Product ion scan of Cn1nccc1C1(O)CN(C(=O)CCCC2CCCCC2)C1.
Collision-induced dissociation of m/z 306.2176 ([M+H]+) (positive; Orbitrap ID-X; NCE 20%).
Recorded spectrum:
# STRONG [>30%]
125.071,136.087,154.098,306.218
# MEDIUM [5-30%]
135.117,288.208
